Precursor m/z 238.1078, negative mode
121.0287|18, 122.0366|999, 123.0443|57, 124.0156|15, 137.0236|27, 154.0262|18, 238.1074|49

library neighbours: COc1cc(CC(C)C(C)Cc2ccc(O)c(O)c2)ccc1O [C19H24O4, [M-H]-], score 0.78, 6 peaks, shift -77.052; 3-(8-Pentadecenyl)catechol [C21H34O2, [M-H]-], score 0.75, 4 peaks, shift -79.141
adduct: [M-H]-
candidate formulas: C10H19F2NOS (-1.9 ppm), C13H18FNS (+2.8 ppm), C12H17NO4 (-2.9 ppm); 5 CHNOPSFCl formulas within 5 ppm
formula: C12H17NO4
class: Benzenoids > Benzene and substituted derivatives > Phenethylamines
smiles: CCOC(=O)C(C)(N)Cc1ccc(O)c(O)c1
name: Methyldopate
instrument: Orbitrap ID-X
collision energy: NCE 30%
